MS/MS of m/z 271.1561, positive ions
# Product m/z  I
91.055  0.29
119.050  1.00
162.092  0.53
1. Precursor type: [M+H]+
2. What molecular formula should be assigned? C15H18N4O
3. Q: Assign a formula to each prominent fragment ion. 162.092 C10H12NO+, 119.050 C8H7O+, 91.055 C7H7+
4. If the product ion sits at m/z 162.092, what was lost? C5H7N3
5. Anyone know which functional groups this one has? amide; benzene ring
6. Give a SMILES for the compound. Cc1ccc(C(=O)NCCn2cnnc2C2CC2)cc1
7. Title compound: N-[2-(3-cyclopropyl-4H-1,2,4-triazol-4-yl)ethyl]-4-methylbenzamide
8. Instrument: Bruker timsTOF Pro 2
9. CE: 40 eV
10. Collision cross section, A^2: 165.5
